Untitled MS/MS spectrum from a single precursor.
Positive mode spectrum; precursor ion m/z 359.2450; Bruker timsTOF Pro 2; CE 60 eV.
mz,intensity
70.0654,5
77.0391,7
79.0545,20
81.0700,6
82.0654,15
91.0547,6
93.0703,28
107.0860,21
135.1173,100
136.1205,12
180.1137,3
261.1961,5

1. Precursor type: [M+H]+
2. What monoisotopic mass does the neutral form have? 358.2369
3. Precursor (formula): C20H31N4O2+
4. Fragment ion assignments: 135.1173 C10H15+; 107.0860 C8H11+; 93.0703 C7H9+; 82.0654 C5H8N+; 79.0545 C6H7+
5. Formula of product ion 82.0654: C5H8N+
6. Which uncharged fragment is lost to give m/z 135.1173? C10H16N4O2
7. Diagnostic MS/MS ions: 70.0654 = pyrrolinium (proline/pyrrolidine immonium)
8. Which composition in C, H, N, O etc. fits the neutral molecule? C20H30N4O2
9. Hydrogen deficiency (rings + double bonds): 8
10. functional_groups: amide; tertiary amine; pyrrolidine
11. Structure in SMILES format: CCc1nc(C2CCCN2CC(=O)NC2C3CC4CC(C3)CC2C4)no1
